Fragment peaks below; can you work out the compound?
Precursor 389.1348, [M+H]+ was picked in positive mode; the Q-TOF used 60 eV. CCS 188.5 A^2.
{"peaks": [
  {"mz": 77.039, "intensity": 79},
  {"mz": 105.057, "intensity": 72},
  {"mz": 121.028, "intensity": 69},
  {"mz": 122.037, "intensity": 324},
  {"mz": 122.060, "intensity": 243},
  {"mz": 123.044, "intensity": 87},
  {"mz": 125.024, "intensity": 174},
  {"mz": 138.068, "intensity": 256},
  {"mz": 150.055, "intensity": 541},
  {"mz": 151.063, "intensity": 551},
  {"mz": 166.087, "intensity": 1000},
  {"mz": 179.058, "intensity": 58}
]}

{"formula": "C19H20N2O7", "smiles": "COc1ccc(N2CC(C(=O)NCc3ccc(C(=O)O)o3)CC2=O)cc1OC"}
